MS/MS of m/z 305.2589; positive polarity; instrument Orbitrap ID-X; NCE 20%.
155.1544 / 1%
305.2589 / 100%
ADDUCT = [M+H]+
FORMULA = C19H32N2O
GROUPS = secondary amine; tertiary amine; benzene ring; piperazine
SMILES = CC(C)(C)c1ccccc1OCCCCCN1CCNCC1
